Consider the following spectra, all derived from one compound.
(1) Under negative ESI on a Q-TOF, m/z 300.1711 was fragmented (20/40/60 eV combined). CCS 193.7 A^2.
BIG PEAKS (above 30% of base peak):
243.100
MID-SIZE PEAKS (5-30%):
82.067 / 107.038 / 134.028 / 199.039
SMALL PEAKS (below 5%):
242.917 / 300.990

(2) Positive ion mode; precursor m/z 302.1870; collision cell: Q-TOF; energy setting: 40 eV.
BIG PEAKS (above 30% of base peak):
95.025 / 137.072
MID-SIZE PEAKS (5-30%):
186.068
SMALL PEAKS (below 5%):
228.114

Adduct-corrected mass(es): 301.1784 from 300.1711 as [M-H]-; 301.1797 from 302.1870 as [M+H]+.
Formula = C17H23N3O2
Fragments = from the [M-H]- precursor, 243.100 C13H13N3O2-; 199.039 C10H5N3O2-; 107.038 C6H5NO-; 82.067 C5H8N-
Smiles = c1cc(OC(C)CC)ccc1NC(=O)c1ccn(C(C)C)n1
